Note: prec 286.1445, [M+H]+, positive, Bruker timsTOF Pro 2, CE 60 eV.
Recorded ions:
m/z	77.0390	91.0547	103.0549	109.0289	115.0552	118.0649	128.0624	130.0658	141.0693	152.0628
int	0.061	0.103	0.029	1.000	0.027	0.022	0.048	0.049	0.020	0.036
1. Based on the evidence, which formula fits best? C17H19NO3
2. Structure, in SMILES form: Cc1ccc(C(=O)N2CC(C)OC(c3ccccc3)C2)o1
